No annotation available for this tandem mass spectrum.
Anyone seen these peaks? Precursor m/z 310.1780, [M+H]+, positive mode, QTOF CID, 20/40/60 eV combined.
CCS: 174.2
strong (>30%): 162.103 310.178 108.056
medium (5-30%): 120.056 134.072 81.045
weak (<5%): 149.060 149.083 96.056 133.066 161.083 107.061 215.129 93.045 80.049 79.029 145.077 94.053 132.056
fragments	162.103 C9H12N3+; 149.083 C7H9N4+; 134.072 C7H8N3+; 133.066 C7H7N3+; 120.056 C6H6N3+; 108.056 C5H6N3+; 96.056 C4H6N3+; 81.045 C4H5N2+
formula	C16H19N7
groups	aniline nitrogen, nitrile, pyrrolidine
smiles	Cc1nnc(NCC2CCCN2c2cccnn2)c(C#N)c1C
